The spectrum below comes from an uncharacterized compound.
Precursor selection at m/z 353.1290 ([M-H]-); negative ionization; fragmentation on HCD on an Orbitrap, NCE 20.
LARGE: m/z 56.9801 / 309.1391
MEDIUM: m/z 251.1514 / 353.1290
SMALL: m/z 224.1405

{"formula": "C15H22N4O4S", "groups": "carboxylic acid, amide, urea, piperidine, thiazole", "smiles": "CC(NC(=O)C1CCN(C(=O)N(C)C)CC1)c1ncc(C(=O)O)s1"}
